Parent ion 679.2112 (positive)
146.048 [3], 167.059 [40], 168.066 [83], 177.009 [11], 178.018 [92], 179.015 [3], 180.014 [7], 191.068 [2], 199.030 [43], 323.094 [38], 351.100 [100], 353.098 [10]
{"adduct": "[2M+Na]+", "formula": "C15H16N6OS", "fragments": "351.100 C15H16N6NaOS+, 177.009 C6H6N2NaOS+", "smiles": "Cc1ccc(C)c(-n2nnnc2SCc2nnc(C3CC3)o2)c1", "instrument": "Bruker timsTOF Pro 2", "collision_energy": "40 eV", "ccs": "258.7"}
